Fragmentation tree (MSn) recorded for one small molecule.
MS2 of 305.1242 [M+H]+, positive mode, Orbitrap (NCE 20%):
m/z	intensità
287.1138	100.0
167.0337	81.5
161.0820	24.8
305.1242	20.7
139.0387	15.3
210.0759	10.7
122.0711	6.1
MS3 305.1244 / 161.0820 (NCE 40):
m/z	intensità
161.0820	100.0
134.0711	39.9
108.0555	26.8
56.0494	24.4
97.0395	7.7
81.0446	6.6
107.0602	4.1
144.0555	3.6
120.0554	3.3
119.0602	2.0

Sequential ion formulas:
C14H17N4O4+, minus C6H8O4 gives C8H9N4+
Which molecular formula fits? C14H16N4O4. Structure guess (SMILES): Cc1cc(=O)c(OCC(=O)NCCNc2ncccn2)co1.
